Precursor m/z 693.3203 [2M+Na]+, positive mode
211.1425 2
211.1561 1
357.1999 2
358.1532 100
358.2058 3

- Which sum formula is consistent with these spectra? C17H22FN3O3
- Propose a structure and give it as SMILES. COCCN1C(=O)NC2CN(C(=O)c3cc(C)ccc3F)CCC21
- Instrument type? Bruker timsTOF Pro 2
- CE: 40 eV
- CCS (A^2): 255.8
